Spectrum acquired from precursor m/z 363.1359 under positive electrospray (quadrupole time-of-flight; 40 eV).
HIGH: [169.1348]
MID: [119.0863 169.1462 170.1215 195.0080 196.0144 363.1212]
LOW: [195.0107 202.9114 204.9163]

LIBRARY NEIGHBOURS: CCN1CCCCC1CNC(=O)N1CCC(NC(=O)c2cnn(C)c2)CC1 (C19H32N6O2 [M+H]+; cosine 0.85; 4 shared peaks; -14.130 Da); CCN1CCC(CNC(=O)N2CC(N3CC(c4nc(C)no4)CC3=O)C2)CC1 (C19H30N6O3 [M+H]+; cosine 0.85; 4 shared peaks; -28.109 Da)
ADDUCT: [M+Na]+
CANDIDATE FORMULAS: C15H22FN4O2P (+0.7 ppm), C21H21FO3 (-2.3 ppm), C16H24N2O4S (+2.9 ppm), C16H24F4OS (-5.1 ppm), C15H27Cl2FN2O (-5.2 ppm); 60 CHNOPSFCl formulas within 10 ppm
FORMULA: C16H24N2O4S
PRECURSOR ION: C16H24N2NaO4S+
RDBE: 6
SMILES: CC1CCN(C(=O)NCCOc2ccc(S(C)(=O)=O)cc2)CC1
